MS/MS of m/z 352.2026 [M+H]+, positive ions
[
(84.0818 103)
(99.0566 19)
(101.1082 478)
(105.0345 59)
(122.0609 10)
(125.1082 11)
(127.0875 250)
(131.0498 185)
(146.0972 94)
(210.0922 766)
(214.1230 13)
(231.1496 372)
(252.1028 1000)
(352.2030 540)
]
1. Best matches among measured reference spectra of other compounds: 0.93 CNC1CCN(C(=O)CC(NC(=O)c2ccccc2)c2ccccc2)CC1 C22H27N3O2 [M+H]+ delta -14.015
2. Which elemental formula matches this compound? C21H25N3O2
3. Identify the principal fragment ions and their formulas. 252.1028 C16H14NO2+; 210.0922 C14H12NO+; 101.1082 C5H13N2+
4. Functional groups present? amide, primary amine, benzene ring, piperidine
5. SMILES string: NC1CCN(C(=O)CC(NC(=O)c2ccccc2)c2ccccc2)CC1
6. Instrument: Bruker timsTOF Pro 2
7. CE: 20 eV
8. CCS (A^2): 191.5
